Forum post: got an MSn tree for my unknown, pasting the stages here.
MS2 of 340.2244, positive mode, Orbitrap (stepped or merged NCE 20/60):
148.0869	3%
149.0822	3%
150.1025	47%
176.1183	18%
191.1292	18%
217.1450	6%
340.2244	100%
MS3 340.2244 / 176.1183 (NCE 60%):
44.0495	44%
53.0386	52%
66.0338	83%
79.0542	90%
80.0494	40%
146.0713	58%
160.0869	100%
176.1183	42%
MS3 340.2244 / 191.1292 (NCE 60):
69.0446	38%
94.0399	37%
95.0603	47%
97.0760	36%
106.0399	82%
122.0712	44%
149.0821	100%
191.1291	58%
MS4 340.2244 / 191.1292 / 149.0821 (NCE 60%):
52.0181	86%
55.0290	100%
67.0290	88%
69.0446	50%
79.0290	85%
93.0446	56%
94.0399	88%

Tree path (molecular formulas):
C18H26N7+, minus C8H12N4 gives C10H14N3+
C18H26N7+, minus C8H11N3 gives C10H15N4+, minus C3H6 gives C7H9N4+
Question: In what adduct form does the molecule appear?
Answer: [M+H]+
Question: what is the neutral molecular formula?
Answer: C18H25N7
Question: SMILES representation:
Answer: Cc1ncnc(N2CCN(c3ccnc(N4CCCC4)n3)CC2)c1C
